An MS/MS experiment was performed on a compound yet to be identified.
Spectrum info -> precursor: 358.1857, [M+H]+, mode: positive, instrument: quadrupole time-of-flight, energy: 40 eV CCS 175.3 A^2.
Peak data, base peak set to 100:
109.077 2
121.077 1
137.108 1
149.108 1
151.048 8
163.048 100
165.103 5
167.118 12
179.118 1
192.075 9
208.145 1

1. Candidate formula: C16H22F3N5O
2. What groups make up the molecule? secondary amine; imidazole; pyrazole; trifluoromethyl
3. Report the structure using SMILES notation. CCn1nccc1C1OCCC1CNCc1nccn1CC(F)(F)F
